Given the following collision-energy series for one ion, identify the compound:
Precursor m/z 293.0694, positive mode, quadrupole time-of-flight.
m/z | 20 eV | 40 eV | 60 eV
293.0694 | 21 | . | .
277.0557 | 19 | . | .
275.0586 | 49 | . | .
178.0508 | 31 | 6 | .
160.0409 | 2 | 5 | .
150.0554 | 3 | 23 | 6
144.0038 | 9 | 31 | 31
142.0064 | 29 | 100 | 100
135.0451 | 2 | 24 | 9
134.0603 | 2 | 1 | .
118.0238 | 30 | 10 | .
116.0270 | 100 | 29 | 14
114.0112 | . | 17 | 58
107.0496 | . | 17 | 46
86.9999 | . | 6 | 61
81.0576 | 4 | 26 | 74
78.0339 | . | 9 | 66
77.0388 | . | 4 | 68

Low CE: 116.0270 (C5H7ClN+) most intense. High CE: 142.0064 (C6H5ClNO+) most intense.
By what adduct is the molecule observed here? [M+H]+
From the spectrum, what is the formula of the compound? C14H13ClN2O3
Enter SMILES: Cn1cc(Cl)cc1C(=O)Nc1cc(C(=O)O)ccc1C
